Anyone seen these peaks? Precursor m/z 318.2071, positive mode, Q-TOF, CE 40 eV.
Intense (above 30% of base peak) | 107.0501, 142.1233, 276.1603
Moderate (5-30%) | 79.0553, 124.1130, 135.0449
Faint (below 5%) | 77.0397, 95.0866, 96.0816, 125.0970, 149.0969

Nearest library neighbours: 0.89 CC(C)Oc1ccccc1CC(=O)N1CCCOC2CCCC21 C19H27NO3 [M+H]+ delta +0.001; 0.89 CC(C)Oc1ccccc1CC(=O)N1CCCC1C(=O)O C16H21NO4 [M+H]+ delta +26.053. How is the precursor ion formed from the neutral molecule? [M+H]+. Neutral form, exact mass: 317.1991. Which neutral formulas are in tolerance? C16H28FNO4 (-1.3 ppm), C19H27NO3 (+2.3 ppm), C14H28ClN5O (+5.0 ppm), C17H24FN5 (-5.5 ppm); 12 CHNOPSFCl formulas within 10 ppm. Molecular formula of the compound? C19H27NO3. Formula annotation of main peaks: 276.1603 C16H22NO3+; 142.1233 C8H16NO+; 135.0449 C8H7O2+; 124.1130 C8H14N+; 107.0501 C7H7O+. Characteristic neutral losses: C3H6 (propene) to 276.1603. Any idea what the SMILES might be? CC(C)Oc1ccccc1CC(=O)N1CCC2(CCCOC2)C1.
